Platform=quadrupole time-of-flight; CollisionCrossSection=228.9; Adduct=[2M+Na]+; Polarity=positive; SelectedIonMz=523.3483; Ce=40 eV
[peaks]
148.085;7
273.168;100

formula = C13H22N4O
groups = urea, imidazole
smiles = CN(Cc1nccn1C)C(=O)NC1CCCCC1
